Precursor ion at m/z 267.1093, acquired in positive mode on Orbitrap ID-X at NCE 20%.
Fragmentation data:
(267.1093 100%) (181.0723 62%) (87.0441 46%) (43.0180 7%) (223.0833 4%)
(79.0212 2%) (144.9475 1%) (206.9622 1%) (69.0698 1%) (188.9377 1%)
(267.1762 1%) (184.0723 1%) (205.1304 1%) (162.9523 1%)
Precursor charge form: [M+H]+. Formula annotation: C11H14N4O4. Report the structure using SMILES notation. Cn1c(=O)c2c(ncn2CC2OCCO2)n(C)c1=O. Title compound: Doxofylline.
